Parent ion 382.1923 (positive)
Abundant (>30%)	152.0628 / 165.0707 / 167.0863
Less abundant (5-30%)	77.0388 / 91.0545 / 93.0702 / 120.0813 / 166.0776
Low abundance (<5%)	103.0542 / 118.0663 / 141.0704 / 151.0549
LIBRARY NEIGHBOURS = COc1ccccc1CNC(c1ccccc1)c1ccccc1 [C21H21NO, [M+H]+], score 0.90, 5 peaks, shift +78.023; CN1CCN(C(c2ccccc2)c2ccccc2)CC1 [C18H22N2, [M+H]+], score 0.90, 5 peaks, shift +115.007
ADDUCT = [M+H]+
NEUTRAL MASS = 381.1841
CANDIDATE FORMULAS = C15H29F5NO2P (-1.5 ppm), C25H23N3O (+2.4 ppm), C11H27ClF3N7O2 (-4.4 ppm), C17H24FN5O4 (+9.9 ppm); 60 CHNOPSFCl formulas within 10 ppm
FORMULA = C25H23N3O
GROUPS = amide, benzene ring, pyrazole
SMILES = O=C(NCc1ccc(Cn2cccn2)cc1)C(c1ccccc1)c1ccccc1
INSTRUMENT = Bruker timsTOF Pro 2
COLLISION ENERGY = 60 eV
CCS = 189.6
